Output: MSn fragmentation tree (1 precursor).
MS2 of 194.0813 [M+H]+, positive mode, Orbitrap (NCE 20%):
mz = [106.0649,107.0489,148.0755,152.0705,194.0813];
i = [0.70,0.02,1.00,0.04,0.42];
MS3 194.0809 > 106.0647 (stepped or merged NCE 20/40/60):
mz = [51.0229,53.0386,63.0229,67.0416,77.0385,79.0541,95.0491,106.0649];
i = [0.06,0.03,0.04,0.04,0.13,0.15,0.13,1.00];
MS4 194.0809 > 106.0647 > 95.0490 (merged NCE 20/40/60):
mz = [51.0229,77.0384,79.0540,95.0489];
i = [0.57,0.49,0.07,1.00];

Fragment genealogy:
C10H12NO3+ -(C3H4O3)-> C7H8N+
1. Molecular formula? C10H11NO3
2. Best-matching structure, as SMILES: CC(=O)Nc1ccc(CC(=O)O)cc1
3. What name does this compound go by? actarit
